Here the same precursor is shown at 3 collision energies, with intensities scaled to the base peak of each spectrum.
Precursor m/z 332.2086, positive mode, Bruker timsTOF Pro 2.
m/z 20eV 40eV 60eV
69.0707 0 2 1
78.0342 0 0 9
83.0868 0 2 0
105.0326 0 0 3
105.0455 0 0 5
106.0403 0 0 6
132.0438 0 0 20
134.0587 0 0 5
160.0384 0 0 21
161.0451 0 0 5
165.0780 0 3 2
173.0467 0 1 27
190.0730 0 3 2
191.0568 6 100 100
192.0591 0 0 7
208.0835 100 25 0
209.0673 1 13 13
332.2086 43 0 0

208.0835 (C8H10N5O2+) rules the low-energy spectrum, and 191.0568 (C8H7N4O2+) rules the high-energy one.
Q: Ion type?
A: [M+H]+
Q: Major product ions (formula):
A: 208.0835 C8H10N5O2+, 191.0568 C8H7N4O2+, 173.0467 C8H5N4O+
Q: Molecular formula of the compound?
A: C17H25N5O2
Q: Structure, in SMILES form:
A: c1(C(=O)NC(CC)C2CCCCC2)nc2ncc(CCO)cn2n1
